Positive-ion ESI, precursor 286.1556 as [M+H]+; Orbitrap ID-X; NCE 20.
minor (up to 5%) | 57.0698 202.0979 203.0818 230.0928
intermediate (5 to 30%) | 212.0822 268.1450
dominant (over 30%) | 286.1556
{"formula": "C16H19N3O2", "groups": "amide; alcohol; pyridine", "smiles": "c1cc(NC(=O)C(C)(C)C)ncc1-c1cc(CO)ccn1"}
